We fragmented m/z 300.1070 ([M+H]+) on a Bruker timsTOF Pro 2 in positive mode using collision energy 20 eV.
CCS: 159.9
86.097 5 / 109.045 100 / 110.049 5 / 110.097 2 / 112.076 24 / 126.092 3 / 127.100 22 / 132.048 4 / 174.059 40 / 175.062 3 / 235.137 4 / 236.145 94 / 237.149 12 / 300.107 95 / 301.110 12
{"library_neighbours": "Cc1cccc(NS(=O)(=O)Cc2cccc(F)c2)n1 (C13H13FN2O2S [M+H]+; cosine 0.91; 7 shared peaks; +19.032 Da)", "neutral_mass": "299.0991", "formula": "C14H18FNO3S", "precursor_ion": "C14H19FNO3S+", "smiles": "O=C(CS(=O)(=O)Cc1cccc(F)c1)N1CCCCC1"}
